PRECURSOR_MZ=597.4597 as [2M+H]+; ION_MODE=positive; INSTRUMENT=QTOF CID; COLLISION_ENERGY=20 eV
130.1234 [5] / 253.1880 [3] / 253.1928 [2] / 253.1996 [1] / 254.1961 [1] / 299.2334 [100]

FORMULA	C16H30N2O3
FRAGMENTS	299.2334 C16H31N2O3+; 130.1234 C7H16NO+
GROUPS	urea
SMILES	CCOC1CC(CCNC(=O)NC2CC(C)OC(C)C2)C1
NAME	1-(2,6-dimethyloxan-4-yl)-3-[2-(3-ethoxycyclobutyl)ethyl]urea
